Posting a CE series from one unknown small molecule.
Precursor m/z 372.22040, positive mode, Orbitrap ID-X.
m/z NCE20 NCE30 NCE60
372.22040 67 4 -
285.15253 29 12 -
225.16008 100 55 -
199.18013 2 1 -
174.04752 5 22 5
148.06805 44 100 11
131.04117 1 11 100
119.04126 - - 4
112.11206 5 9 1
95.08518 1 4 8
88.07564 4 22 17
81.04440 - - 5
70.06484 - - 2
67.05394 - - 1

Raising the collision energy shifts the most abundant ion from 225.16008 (C12H21N2O2+) to 131.04117 (C5H5F2N2+).
Question: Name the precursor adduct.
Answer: [M+H]+
Question: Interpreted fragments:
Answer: 285.15253 C13H19F2N4O+, 225.16008 C12H21N2O2+, 174.04752 C6H6F2N3O+, 148.06805 C5H8F2N3+, 131.04117 C5H5F2N2+, 88.07564 C4H10NO+
Question: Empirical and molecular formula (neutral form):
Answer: C17H27F2N5O2
Question: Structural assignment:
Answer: O=C(NCc1nccn1C(F)F)NCC1(N2CCOCC2)CCCCC1
